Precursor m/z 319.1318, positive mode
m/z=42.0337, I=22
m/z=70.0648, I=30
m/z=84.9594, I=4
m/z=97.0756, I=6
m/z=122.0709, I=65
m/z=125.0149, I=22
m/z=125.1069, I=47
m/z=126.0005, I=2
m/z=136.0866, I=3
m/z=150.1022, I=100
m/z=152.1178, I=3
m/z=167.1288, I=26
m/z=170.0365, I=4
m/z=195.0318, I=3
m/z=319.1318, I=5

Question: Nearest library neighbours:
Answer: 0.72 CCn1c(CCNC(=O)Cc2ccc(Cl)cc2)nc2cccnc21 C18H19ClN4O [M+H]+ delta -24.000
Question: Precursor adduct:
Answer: [M+H]+
Question: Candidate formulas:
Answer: C16H19ClN4O (-0.7 ppm), C16H27ClS2 (+0.8 ppm), C14H23O6P (+4.1 ppm), C19H17F3O (+4.3 ppm); 28 CHNOPSFCl formulas within 5 ppm
Question: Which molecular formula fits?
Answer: C16H19ClN4O
Question: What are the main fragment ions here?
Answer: 167.1288 C8H15N4+; 150.1022 C8H12N3+; 125.1069 C7H13N2+; 122.0709 C6H8N3+; 42.0337 C2H4N+
Question: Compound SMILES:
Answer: CCn1nc(C)c(C=NNC(=O)Cc2ccc(Cl)cc2)c1C
Question: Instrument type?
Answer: Orbitrap ID-X
Question: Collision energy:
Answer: 45% (normalized)
